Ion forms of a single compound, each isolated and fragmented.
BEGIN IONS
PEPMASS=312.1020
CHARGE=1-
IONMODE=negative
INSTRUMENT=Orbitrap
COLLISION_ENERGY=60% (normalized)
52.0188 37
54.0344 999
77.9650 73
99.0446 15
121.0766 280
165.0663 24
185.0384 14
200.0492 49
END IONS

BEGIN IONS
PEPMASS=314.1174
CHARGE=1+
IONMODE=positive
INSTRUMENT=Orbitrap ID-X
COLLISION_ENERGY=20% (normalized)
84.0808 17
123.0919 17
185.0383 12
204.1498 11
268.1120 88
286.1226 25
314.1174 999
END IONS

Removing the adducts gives 313.1093 from 312.1020 as [M-H]-, 313.1101 from 314.1174 as [M+H]+.
formula: C13H19N3O4S
fragments: from the [M-H]- precursor, 200.0492 C7H10N3O2S-, 121.0766 C7H9N2-, 77.9650 NO2S-, 54.0344 C3H4N-, 52.0188 C3H2N-
smiles: Cn1nc(C2CC2)cc1S(=O)(=O)N1CCCC1(C)C(=O)O
